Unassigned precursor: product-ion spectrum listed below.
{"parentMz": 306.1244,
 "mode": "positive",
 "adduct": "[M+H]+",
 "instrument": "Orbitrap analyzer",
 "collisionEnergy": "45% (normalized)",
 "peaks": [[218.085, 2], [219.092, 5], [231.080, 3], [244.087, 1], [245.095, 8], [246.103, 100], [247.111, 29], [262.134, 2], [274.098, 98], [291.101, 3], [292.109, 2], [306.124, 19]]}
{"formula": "C18H15N3O2", "smiles": "COC(=O)c1c(-c2ccccc2)nc2n(C)c3ccccc3n12"}
